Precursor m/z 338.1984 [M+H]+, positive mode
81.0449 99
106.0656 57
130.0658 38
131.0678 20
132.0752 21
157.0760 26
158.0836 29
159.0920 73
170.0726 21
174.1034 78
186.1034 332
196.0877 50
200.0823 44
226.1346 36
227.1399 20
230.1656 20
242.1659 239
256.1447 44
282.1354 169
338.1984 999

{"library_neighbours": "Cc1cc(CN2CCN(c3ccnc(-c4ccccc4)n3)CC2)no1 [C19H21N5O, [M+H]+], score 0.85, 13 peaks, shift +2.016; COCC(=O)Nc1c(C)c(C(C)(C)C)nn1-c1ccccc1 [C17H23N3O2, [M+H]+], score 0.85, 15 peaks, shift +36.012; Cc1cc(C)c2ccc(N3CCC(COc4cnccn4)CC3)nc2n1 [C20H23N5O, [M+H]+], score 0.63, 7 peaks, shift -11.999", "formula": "C19H23N5O", "fragments": "282.1354 C15H16N5O+; 242.1659 C15H20N3+; 186.1034 C11H12N3+; 174.1034 C10H12N3+; 81.0449 C4H5N2+", "smiles": "Cc1c(C(C)(C)C)nn(-c2ccccc2)c1NC(=O)Cn1cccn1", "instrument": "Bruker timsTOF Pro 2", "collision_energy": "20/40/60 eV combined", "ccs": "182.6"}
